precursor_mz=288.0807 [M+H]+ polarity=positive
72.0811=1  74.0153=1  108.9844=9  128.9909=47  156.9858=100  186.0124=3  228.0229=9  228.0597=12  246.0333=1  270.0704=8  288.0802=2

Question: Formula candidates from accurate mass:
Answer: C13H15ClFNO3 (+3.4 ppm), C11H11F6NO (-3.7 ppm), C10H19ClFNO3S (-8.3 ppm); 40 CHNOPSFCl formulas within 10 ppm
Question: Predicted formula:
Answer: C13H15ClFNO3
Question: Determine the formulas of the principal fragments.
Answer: 228.0597 C11H12ClFNO+, 156.9858 C7H3ClFO+, 128.9909 C6H3ClF+
Question: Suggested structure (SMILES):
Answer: Clc1cc(C(=O)N(CCC(=O)O)C(C)C)ccc1F
Question: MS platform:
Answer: Bruker timsTOF Pro 2
Question: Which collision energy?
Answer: 20/40/60 eV combined
Question: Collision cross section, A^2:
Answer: 162.5
